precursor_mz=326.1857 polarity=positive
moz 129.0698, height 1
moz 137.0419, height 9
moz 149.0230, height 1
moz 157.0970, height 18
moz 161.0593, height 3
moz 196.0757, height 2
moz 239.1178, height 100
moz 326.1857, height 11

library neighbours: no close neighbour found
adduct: [M+H]+
formula: C19H23N3O2
rdbe: 10
smiles: COc1cc2c(cc1OC)CN(c1ncnc3c1CCCC3)CC2
name: 4-(6,7-dimethoxy-1,2,3,4-tetrahydroisoquinolin-2-yl)-5,6,7,8-tetrahydroquinazoline
instrument: Orbitrap ID-X
collision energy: NCE 30
